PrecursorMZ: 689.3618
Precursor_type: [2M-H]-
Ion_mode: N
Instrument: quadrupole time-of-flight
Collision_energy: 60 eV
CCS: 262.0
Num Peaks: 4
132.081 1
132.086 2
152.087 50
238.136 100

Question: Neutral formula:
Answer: C19H24FN3O2
Question: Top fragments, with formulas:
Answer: 238.136 C12H17FN3O-; 152.087 C9H11FN-
Question: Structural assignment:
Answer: CN(C)Cc1ccc(CNC(=O)N(C)Cc2ccc(O)cc2)cc1F
Question: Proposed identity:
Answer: 3-({4-[(dimethylamino)methyl]-3-fluorophenyl}methyl)-1-[(4-hydroxyphenyl)methyl]-1-methylurea
